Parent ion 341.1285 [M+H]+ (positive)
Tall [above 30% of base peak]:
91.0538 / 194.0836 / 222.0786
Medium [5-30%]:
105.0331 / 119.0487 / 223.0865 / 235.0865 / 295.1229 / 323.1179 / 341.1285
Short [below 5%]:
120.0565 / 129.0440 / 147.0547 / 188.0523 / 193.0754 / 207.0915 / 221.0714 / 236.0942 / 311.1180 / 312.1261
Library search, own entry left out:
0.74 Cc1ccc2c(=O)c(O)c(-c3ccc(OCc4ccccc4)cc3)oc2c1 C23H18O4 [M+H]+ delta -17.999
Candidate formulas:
C22H16N2O2 (+0.1 ppm), C17H19F3N2S (-2.6 ppm), C16H22Cl2N4 (-2.7 ppm), C20H21O3P (-4.7 ppm); 36 CHNOPSFCl formulas within 5 ppm
Assigned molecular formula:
C22H16N2O2
Identify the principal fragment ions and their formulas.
323.1179 C22H15N2O+; 222.0786 C14H10N2O+; 194.0836 C13H10N2+; 105.0331 C7H5O+; 91.0538 C7H7+
In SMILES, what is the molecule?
O=C(COc1cccc(-c2cnc3ccccc3n2)c1)c1ccccc1
Instrument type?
Orbitrap ID-X
Which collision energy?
45% (normalized)
